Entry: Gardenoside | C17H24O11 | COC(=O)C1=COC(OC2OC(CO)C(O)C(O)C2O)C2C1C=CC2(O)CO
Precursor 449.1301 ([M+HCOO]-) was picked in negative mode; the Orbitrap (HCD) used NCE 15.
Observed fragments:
241.0709	999	C11H13O6-
403.1225	504	C17H23O11-
449.1292	66
44.9979	33	CHO2-
127.0400	23	C6H7O3-
223.0606	21	C11H11O5-
